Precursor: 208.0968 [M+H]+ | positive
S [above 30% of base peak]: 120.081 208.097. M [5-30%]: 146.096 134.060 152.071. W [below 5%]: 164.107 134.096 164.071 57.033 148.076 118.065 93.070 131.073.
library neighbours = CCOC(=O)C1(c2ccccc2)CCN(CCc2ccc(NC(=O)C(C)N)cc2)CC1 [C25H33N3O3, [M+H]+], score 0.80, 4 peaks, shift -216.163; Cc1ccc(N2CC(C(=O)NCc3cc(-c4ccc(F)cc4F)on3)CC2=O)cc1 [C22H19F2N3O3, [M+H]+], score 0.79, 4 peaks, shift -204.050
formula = C11H13NO3
fragments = 164.107 C10H14NO+, 164.071 C9H10NO2+, 152.071 C8H10NO2+, 146.096 C10H12N+, 134.096 C9H12N+, 134.060 C8H8NO+, 120.081 C8H10N+
rdbe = 6
groups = alcohol; carbamate; benzene ring
smiles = Cc1cccc(N2CC(CO)OC2=O)c1
name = Toloxatone
instrument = Orbitrap ID-X
collision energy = NCE 20%
